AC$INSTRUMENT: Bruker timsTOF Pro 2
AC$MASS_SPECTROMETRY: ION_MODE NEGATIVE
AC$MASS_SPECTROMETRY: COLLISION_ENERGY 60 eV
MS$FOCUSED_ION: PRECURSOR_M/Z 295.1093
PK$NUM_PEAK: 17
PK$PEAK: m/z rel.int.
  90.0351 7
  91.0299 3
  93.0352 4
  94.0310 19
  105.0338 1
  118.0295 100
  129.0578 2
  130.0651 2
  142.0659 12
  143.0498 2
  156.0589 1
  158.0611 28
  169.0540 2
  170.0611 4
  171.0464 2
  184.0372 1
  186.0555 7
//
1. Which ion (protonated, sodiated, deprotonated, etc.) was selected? [M-H]-
2. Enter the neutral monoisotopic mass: 296.1161
3. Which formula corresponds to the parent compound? C17H16N2O3
4. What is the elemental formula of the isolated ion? C17H15N2O3-
5. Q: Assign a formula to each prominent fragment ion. 158.0611 C10H8NO-, 142.0659 C10H8N-, 94.0310 C5H4NO-
6. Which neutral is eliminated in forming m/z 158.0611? C7H7NO2
7. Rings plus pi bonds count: 11
8. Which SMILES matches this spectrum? COc1ccccc1C(NC(=O)c1ccc[nH]1)c1ccco1
9. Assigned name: N-[(furan-2-yl)(2-methoxyphenyl)methyl]-1H-pyrrole-2-carboxamide
